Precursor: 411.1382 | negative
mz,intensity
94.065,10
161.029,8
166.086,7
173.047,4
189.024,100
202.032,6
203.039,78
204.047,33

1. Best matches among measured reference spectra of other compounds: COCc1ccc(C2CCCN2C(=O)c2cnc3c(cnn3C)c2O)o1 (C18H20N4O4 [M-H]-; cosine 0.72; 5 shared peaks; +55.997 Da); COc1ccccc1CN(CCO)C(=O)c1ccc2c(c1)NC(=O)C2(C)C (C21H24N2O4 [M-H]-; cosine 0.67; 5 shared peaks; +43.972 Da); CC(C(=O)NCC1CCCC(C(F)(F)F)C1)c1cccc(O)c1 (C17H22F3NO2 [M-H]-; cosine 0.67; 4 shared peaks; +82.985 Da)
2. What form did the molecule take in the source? [M-H]-
3. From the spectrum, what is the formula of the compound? C22H24N2O4S
4. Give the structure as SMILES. CCOC(=O)c1c(C)[nH]c(C(=O)CSc2cc(C)c3ccc(OC)cc3n2)c1C
5. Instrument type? Orbitrap ID-X
6. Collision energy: NCE 60%
